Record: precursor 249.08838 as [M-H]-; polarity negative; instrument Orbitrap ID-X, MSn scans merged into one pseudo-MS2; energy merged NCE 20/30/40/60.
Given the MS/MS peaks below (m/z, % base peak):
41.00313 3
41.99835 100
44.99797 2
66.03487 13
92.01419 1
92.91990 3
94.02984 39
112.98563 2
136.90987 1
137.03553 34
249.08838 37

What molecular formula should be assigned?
C12H14N2O4
Compound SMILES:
O=C(NCC1(C(=O)O)CCC1)c1cc[nH]c(=O)c1
Identity:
1-{[(2-oxo-1,2-dihydropyridin-4-yl)formamido]methyl}cyclobutane-1-carboxylic acid
